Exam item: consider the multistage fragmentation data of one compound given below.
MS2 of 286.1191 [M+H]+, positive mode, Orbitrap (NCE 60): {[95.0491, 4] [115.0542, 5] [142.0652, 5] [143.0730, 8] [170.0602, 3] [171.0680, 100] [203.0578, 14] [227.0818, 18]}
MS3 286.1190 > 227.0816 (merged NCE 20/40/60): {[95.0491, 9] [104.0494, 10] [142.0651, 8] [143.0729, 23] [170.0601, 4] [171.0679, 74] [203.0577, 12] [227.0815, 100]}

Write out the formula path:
C15H16N3O3+ -(C2H5NO)-> C13H11N2O2+
1. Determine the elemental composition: C15H15N3O3
2. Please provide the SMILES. CNC(=O)CNC(=O)c1ccnc(Oc2ccccc2)c1
